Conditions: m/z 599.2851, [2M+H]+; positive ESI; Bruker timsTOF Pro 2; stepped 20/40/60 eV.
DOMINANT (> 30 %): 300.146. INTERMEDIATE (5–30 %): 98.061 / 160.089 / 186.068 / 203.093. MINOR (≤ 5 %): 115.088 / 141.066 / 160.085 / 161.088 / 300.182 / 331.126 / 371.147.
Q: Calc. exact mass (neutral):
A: 299.1382
Q: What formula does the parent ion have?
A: C30H35N10O4+
Q: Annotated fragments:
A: 300.146 C15H18N5O2+; 203.093 C10H11N4O+; 186.068 C10H8N3O+; 98.061 C5H8NO+
Q: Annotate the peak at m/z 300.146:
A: C15H18N5O2+
Q: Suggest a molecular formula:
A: C15H17N5O2
Q: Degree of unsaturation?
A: 10
Q: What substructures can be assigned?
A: lactam, urea, benzene ring, pyrazole
Q: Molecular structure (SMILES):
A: CN1CC(NC(=O)Nc2cnn(-c3ccccc3)c2)CC1=O
